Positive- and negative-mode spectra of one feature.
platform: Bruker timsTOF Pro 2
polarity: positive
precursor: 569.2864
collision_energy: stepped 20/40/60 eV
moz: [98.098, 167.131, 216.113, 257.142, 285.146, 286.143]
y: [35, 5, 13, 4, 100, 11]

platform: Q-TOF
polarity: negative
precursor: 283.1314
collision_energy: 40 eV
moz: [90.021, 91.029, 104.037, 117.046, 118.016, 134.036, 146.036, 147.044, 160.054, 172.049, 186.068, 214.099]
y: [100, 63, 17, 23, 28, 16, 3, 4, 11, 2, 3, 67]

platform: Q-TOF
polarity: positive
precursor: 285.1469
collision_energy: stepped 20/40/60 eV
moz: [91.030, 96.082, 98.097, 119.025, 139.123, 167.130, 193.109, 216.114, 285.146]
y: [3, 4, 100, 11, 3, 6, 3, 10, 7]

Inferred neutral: 284.1396 from 569.2864 as [2M+H]+; 284.1387 from 283.1314 as [M-H]-; 284.1396 from 285.1469 as [M+H]+
formula	C14H16N6O
fragments	from the [2M+H]+ precursor, 285.146 C14H17N6O+; 216.113 C12H14N3O+; 98.098 C6H12N+
smiles	N#Cc1c[nH]c(C(=O)N2CCC(Cn3ccnn3)CC2)c1
